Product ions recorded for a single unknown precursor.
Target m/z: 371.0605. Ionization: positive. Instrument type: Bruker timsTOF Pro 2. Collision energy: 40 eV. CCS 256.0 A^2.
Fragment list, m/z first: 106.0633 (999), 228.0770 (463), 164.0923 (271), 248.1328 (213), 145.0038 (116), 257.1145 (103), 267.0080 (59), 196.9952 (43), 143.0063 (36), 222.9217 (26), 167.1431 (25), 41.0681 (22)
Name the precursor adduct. [M+Na]+
Candidate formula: C14H18ClFN2O3S
Compound: 1-[(3-chloro-4-fluorophenyl)methanesulfonyl]-N-methylpiperidine-2-carboxamide
Q: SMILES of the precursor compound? CNC(=O)C1CCCCN1S(=O)(=O)Cc1ccc(F)c(Cl)c1
